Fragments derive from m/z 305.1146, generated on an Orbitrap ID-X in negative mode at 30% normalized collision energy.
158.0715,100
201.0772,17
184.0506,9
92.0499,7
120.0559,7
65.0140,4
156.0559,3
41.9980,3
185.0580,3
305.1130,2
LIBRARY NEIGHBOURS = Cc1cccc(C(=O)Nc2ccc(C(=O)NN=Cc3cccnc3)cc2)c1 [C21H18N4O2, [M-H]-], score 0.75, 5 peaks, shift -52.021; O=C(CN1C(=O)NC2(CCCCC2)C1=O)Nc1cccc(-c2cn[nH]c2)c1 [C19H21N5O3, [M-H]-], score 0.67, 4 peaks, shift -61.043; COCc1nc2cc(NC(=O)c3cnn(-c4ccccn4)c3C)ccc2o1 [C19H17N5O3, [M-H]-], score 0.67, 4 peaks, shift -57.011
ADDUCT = [M-H]-
NEUTRAL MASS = 306.1229
FORMULA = C16H14N6O
FRAGMENTS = 201.0772 C10H9N4O-, 184.0506 C10H6N3O-, 158.0715 C9H8N3-, 120.0559 C6H6N3-, 65.0140 C3HN2-
DIAGNOSTIC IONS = 41.9980 = cyanate
SMILES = Nc1c(C(=O)NN=Cc2cccnc2)cnn1-c1ccccc1
